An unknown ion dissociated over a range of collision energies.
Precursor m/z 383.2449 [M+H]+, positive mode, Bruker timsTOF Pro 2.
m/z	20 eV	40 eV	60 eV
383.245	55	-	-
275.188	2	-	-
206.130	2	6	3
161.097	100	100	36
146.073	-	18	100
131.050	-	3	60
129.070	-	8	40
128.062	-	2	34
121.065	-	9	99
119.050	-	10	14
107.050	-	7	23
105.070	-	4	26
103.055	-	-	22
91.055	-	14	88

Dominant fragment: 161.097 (C11H13O+) at low energy, 146.073 (C8H8N3+) at high energy.
Question: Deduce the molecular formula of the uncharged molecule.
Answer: C22H30N4O2
Question: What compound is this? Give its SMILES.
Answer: COc1ccc(C(NC(=O)N2CCc3c(nc(C(C)C)n3C)C2)C2CC2)cc1
